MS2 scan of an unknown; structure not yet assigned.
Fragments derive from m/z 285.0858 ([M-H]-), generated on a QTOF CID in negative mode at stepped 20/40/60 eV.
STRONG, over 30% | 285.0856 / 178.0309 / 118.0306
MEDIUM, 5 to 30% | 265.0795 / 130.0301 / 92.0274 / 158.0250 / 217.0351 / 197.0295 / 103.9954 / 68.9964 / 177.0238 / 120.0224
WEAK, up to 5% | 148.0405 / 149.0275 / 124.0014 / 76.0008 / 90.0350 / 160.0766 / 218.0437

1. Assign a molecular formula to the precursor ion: C13H12F3N2O2-
2. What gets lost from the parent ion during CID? FH (hydrogen fluoride) to 265.0795
3. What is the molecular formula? C13H13F3N2O2
4. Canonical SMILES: N#CCCCOc1ccc(C(=O)NCC(F)(F)F)cc1
5. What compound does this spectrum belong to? 4-(3-cyanopropoxy)-N-(2,2,2-trifluoroethyl)benzamide
